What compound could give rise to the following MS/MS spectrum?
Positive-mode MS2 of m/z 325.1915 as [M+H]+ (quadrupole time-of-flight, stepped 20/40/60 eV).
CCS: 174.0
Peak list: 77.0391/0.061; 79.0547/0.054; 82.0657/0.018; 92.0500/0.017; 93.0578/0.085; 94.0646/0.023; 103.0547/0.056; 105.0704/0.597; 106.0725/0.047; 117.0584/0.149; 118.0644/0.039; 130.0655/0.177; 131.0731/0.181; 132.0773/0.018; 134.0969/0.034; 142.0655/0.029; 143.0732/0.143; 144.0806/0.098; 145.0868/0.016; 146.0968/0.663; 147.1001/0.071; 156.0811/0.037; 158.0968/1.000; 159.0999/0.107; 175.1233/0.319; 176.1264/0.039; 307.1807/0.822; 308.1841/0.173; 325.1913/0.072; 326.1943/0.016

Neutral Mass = 324.1838
Precursor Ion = C20H25N2O2+
Fragments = 307.1807 C20H23N2O+; 175.1233 C11H15N2+; 158.0968 C11H12N+; 146.0968 C10H12N+; 105.0704 C8H9+
Neutral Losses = H2O (water) to 307.1807
Diagnostic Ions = 77.0391 = phenyl
Formula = C20H24N2O2
Rdbe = 10
Groups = amide; alcohol; benzene ring; pyridine; piperidine
Smiles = CC(C(=O)N1CCC(O)(Cc2ccccn2)CC1)c1ccccc1
